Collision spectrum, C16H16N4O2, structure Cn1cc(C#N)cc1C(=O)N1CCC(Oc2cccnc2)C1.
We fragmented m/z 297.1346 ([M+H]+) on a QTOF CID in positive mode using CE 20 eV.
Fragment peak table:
| m/z | RA | annotation |
| :--- | :--- | :--- |
| 297.1351 | 0.72 | C16H17N4O2+ |
| 202.0981 | 0.18 | C11H12N3O+ |
| 133.0402 | 0.28 | C7H5N2O+ |
| 96.0446 | 1.00 | C5H6NO+ |
